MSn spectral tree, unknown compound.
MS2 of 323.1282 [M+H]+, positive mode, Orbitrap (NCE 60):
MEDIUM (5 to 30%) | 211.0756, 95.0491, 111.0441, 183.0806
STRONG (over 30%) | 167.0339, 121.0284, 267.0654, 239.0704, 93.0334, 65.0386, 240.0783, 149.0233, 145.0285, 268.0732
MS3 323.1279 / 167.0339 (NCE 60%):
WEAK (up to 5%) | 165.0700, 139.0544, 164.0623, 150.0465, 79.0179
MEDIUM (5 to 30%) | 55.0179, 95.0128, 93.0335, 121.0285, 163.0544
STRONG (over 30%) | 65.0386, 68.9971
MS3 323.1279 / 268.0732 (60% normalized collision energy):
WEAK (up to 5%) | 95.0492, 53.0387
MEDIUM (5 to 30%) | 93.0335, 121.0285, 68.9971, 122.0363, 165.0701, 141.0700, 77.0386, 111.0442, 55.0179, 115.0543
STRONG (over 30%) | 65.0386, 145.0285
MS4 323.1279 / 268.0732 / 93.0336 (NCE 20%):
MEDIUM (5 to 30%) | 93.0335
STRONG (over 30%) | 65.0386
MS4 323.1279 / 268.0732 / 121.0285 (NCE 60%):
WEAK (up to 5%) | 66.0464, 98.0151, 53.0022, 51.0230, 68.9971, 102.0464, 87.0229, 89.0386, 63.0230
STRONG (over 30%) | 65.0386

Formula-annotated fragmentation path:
C20H19O4+, minus C4H7 gives C16H12O4+, minus C10H7O3 gives C6H5O+
formula	C20H18O4
class	Phenylpropanoids and polyketides > Flavonoids > Flavones
smiles	c1(O)ccc(-c2cc(=O)c3cc(CC=C(C)C)c(O)cc3o2)cc1
name	Licoflavone A
